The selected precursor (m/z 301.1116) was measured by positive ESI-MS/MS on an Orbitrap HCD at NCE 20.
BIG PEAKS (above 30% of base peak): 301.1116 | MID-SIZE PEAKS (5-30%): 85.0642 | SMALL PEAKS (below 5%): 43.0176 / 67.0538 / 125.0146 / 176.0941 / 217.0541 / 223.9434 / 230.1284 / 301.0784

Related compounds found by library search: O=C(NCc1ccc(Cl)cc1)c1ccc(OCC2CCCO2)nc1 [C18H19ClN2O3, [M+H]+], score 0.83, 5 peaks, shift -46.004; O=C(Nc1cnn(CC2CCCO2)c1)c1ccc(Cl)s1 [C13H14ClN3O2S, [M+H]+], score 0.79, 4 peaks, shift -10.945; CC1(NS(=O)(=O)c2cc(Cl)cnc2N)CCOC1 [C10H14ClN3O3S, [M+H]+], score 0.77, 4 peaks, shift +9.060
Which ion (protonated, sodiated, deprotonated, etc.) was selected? [M+H]+
Which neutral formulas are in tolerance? C15H16N4OS (-0.5 ppm), C14H18ClFN2O2 (+0.8 ppm), C12H17FN4O2S (-4.3 ppm); 20 CHNOPSFCl formulas within 5 ppm
Which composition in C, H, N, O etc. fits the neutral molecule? C15H16N4OS
Report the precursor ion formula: C15H17N4OS+
Propose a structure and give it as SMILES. N#CCSc1nc(NCC2CCCO2)c2ccccc2n1
